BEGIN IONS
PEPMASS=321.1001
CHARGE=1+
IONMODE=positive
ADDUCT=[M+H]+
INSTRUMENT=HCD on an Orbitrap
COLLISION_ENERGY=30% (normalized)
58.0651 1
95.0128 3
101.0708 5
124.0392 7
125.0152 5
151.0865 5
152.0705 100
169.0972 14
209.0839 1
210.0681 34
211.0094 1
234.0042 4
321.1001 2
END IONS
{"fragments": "210.0681 C11H13ClNO+; 169.0972 C8H13N2O2+; 152.0705 C8H10NO2+; 125.0152 C7H6Cl+; 124.0392 C6H6NO2+", "diagnostic_ions": "125.0152 = chlorobenzyl", "formula": "C16H17ClN2O3", "smiles": "O=C(Cc1ccc(Cl)cc1)NCCCNC(=O)c1ccco1"}
